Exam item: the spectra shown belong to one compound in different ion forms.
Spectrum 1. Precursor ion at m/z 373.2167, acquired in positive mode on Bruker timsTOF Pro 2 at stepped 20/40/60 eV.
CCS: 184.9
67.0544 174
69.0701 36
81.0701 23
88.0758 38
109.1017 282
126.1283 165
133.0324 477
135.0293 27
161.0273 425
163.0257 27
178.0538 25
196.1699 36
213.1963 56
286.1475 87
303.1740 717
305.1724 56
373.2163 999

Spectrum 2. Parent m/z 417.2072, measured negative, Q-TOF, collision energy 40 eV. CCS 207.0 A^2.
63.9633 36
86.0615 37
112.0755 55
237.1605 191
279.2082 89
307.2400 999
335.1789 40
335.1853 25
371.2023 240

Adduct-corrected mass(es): 372.2094 from 373.2167 as [M+H]+; 372.2090 from 417.2072 as [M+HCOO]-.
Formula: C18H32N2O4S
Fragments: from the [M+H]+ precursor, 303.1740 C14H27N2O3S+; 161.0273 C6H9O3S+; 133.0324 C5H9O2S+; 109.1017 C8H13+; 67.0544 C5H7+
Name: 1,1-dioxo-N-{[(1r,4r)-4-(butanamidomethyl)cyclohexyl]methyl}-1lambda6-thiane-4-carboxamide
Smiles: CCCC(=O)NCC1CCC(CNC(=O)C2CCS(=O)(=O)CC2)CC1
